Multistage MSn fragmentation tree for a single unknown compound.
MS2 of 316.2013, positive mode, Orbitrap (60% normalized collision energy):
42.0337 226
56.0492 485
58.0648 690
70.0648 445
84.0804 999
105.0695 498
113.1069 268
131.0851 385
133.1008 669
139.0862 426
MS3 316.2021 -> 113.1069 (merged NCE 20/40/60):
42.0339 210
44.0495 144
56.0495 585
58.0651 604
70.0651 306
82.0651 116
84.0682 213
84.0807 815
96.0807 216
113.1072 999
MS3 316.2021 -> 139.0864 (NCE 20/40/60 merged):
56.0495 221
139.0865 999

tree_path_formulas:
C18H26N3O2+ -(C12H13NO2)-> C6H13N2+
C18H26N3O2+ -(C11H15NO)-> C7H11N2O+
adduct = [M+H]+
formula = C18H25N3O2
smiles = C(CNC(=O)N1CCN(C2CC2)C(=O)C1)c1c(C)cccc1C
